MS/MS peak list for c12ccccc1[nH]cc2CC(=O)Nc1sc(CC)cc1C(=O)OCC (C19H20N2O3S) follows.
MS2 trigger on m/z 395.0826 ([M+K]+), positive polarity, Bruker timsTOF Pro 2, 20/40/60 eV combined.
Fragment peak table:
395.080 (0.341) [C19H20KN2O3S+]
312.086 (0.149)
311.110 (0.089)
311.088 (0.338)
311.082 (0.107)
283.086 (0.123)
225.106 (0.100)
162.060 (0.070)
154.035 (0.086)
154.030 (0.079)
130.065 (1.000) [C9H8N+]
